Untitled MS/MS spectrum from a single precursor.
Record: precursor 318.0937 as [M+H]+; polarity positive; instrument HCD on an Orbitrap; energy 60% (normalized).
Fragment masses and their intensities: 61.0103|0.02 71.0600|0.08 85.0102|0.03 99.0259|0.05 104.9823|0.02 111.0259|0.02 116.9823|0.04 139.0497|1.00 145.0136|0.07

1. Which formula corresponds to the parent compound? C12H19N3O3S2
2. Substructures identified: amide; alcohol; methoxy; thioether; pyrazole
3. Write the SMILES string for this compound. COc1nn(C)cc1C(=O)NCC1(O)CSCCSC1
